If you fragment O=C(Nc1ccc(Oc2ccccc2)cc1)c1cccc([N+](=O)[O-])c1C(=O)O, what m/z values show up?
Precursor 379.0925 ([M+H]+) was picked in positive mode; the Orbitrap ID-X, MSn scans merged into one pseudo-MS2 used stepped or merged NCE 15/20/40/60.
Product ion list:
-----
[185.083, 100] C12H11NO+;
[108.044, 67] C6H6NO+;
[80.049, 36] C5H6N+;
[53.039, 12];
[186.091, 12] C12H12NO+;
[93.057, 10] C6H7N+;
[156.081, 5] C11H10N+;
[194.008, 4] C8H4NO5+
-----
